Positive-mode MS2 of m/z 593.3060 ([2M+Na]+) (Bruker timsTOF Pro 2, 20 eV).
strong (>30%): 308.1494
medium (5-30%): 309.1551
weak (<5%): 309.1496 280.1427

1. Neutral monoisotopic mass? 285.1590
2. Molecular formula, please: C15H19N5O
3. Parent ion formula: C30H38N10NaO2+
4. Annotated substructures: amide; benzene ring; pyrrolidine
5. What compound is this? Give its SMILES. Cc1ccccc1C1CCCN1C(=O)CCc1nn[nH]n1
6. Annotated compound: 1-[2-(2-methylphenyl)pyrrolidin-1-yl]-3-(2H-1,2,3,4-tetrazol-5-yl)propan-1-one
